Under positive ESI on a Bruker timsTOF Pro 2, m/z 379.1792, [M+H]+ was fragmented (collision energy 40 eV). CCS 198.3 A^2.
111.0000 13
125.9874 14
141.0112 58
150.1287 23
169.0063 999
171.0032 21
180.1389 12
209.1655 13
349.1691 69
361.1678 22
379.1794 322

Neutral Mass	378.1710
Candidate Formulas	C20H27ClN2O3 (+2.4 ppm), C18H23FN4O4 (+4.2 ppm), C13H23F5N4O3 (+7.6 ppm); 83 CHNOPSFCl formulas within 10 ppm
Formula	C20H27ClN2O3
Precursor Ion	C20H28ClN2O3+
Fragments	349.1691 C19H26ClN2O2+; 169.0063 C8H6ClO2+; 141.0112 C7H6ClO+
Neutral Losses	CH2O (formaldehyde) to 349.1691
Rdbe	8
Groups	amide, methoxy, tertiary amine, benzene ring, piperidine, pyrrolidine, aryl chloride
Smiles	CCN1CC2(CCN(C(=O)c3ccc(Cl)c(OC)c3)CC2)C2COCC21
